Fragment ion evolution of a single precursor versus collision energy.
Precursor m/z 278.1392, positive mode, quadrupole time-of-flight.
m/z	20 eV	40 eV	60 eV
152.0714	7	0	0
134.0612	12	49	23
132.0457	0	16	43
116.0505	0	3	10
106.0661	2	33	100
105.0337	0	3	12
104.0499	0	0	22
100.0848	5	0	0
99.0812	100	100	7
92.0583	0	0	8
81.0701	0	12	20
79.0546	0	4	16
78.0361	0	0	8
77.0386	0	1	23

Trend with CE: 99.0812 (C6H11O+) dominant early, 106.0661 (C7H8N+) dominant late.
adduct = [M+H]+
fragments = 134.0612 C8H8NO+, 132.0457 C8H6NO+, 116.0505 C8H6N+, 106.0661 C7H8N+, 105.0337 C7H5O+, 104.0499 C7H6N+, 99.0812 C6H11O+, 81.0701 C6H9+
formula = C15H19NO4
smiles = CC1CC(C)C(C(=O)Nc2ccccc2CC(=O)O)O1
